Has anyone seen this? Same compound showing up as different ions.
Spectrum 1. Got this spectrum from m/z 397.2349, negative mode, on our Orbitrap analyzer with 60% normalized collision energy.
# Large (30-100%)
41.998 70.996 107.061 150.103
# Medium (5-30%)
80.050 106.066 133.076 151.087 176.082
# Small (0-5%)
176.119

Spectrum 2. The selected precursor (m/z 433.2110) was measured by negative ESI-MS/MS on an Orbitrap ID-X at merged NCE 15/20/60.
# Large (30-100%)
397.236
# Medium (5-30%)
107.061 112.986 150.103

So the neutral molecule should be 398.2422 from 397.2349 as [M-H]-, 398.2416 from 433.2110 as [M+Cl]-.
FORMULA	C21H30N6O2
FRAGMENTS	from the [M-H]- precursor, 176.082 C9H10N3O-; 151.087 C8H11N2O-; 150.103 C8H12N3-; 107.061 C6H7N2-; 41.998 CNO-
SMILES	Cc1cc(N2CCN(C(=O)c3n[nH]c4c3CC(C)OC4C)CC2)nc(C(C)C)n1
